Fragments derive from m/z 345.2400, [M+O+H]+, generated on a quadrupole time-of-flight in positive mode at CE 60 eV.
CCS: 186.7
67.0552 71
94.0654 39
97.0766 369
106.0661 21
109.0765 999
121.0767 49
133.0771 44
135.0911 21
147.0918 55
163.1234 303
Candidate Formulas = C18H28N6 (+0.8 ppm), C15H29FN6O (-2.7 ppm), C22H32O2 (-7.4 ppm), C10H29FN8O3 (+9.6 ppm); 11 CHNOPSFCl formulas within 10 ppm
Formula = C18H28N6
Smiles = CN(Cc1ccnc(N)c1)CC1CCCN(C)C1c1cncn1C
